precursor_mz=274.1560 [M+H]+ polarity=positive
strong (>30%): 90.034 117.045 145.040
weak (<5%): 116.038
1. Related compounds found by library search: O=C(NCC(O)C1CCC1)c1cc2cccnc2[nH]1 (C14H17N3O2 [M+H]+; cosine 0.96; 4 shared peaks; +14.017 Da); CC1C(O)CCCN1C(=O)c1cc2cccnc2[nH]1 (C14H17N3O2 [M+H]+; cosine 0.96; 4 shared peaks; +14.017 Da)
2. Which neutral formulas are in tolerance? C12H20FN3O3 (-0.5 ppm), C13H24NO3P (-2.4 ppm), C7H21ClFN7O (+2.6 ppm), C15H19N3O2 (+3.6 ppm), C9H21F2N3O4 (-4.7 ppm); 14 CHNOPSFCl formulas within 10 ppm
3. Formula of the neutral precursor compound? C15H19N3O2
4. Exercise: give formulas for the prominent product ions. 145.040 C8H5N2O+, 117.045 C7H5N2+
5. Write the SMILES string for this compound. CC1(C)CC(NC(=O)c2cc3cccnc3[nH]2)CCO1
6. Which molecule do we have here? N-(2,2-dimethyloxan-4-yl)-1H-pyrrolo[2,3-b]pyridine-2-carboxamide
7. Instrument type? Bruker timsTOF Pro 2
8. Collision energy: 60 eV
